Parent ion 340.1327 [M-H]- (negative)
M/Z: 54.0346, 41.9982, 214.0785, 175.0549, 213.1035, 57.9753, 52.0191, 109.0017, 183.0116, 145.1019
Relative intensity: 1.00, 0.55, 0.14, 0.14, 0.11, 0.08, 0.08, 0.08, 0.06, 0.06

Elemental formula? C16H16FN7O
MS2 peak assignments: 214.0785 C12H9FN3-; 54.0346 C3H4N-; 52.0191 C3H2N-; 41.9982 CNO-
Report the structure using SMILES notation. Cn1nncc1C(=O)NC1CCc2nnc(-c3ccc(F)cc3)n2C1
MS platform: Orbitrap ID-X
Which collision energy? NCE 60%
